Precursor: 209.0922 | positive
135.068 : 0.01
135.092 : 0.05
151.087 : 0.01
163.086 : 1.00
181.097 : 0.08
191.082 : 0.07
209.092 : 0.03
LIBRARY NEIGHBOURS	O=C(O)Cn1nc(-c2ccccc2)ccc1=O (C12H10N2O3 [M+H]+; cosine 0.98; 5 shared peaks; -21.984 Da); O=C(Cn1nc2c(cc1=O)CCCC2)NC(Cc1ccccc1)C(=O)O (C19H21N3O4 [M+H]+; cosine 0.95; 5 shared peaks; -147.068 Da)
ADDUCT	[M+H]+
CANDIDATE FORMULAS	C10H12N2O3 (+0.6 ppm), C8H14F2N2S (+1.7 ppm), C5H13ClN6O (+4.7 ppm), C7H13FN2O4 (-4.9 ppm)
FORMULA	C10H12N2O3
FRAGMENTS	191.082 C10H11N2O2+; 181.097 C9H13N2O2+; 163.086 C9H11N2O+; 135.092 C8H11N2+
RDBE	6
GROUPS	carboxylic acid
SMILES	O=C(O)Cn1ncc2c(c1=O)CCCC2
INSTRUMENT	Orbitrap ID-X
COLLISION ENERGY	NCE 30%
